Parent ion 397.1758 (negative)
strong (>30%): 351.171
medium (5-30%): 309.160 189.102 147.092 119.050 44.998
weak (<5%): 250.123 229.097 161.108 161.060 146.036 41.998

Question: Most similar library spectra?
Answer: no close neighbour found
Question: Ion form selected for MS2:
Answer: [M+HCOO]-
Question: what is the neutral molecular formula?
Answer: C21H24N2O3
Question: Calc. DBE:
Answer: 11
Question: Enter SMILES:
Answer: c1(NC(=O)CCc2ccc(OC)cc2)ccc2c(c1)N(C(C)=O)CCC2
Question: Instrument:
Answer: Orbitrap ID-X
Question: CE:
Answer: stepped or merged NCE 15/20/60
